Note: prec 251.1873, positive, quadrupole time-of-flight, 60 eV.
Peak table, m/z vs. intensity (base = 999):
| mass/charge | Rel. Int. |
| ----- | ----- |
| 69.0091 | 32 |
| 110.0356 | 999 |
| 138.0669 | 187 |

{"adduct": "[M+H]+", "formula": "C13H22N4O", "precursor_ion": "C13H23N4O+", "smiles": "CCn1nc(C)c(C(=O)NC(C)(C)C2CCC2)n1"}
